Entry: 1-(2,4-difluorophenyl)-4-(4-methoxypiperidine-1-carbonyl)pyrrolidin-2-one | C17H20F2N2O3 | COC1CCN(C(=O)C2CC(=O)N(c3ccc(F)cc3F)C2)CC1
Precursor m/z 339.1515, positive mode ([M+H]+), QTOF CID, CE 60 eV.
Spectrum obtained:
Ion m/z   rel. int. Annotation
75.0227   7         C6H3+
84.0808   23        C5H10N+
95.0293   43        C6H4F+
102.0339  4         C7H4N+
114.0277  13        C6H4F2+
115.0354  6         C6H5F2+
122.0402  6         C7H5FN+
138.0910  5         C8H12NO+
140.0310  15        C7H4F2N+
142.0467  100       C7H6F2N+
165.0168  15        C9H3F2O+
193.0123  22
CCS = 177.8
